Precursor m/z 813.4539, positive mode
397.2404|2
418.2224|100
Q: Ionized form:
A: [2M+Na]+
Q: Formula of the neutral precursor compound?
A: C22H29N5O2
Q: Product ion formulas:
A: 418.2224 C22H29N5NaO2+
Q: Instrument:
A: Bruker timsTOF Pro 2
Q: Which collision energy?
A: 20 eV
Q: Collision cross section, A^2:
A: 277.7
